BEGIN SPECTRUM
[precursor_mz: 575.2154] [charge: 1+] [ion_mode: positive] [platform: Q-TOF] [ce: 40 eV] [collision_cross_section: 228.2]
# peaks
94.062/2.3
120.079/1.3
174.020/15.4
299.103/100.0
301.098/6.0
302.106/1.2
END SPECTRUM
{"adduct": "[2M+Na]+", "formula": "C11H20N2O4S", "precursor_ion": "C22H40N4NaO8S2+", "fragments": "299.103 C11H20N2NaO4S+; 174.020 C4H9NNaO3S+", "rdbe": "3", "groups": "carboxylic acid; sulfonamide; piperidine; pyrrolidine", "smiles": "CC(C)N(CC(=O)O)S(=O)(=O)N1CC2CCC1C2"}
